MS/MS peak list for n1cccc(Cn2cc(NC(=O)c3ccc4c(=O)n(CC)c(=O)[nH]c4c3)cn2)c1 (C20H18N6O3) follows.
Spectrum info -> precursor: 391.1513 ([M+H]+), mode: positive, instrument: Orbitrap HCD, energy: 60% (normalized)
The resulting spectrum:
217.060 4 C11H9N2O3+
145.015 6
110.060 6
93.057 14 C6H7N+
92.049 100 C6H6N+
80.049 6 C5H6N+
65.038 21
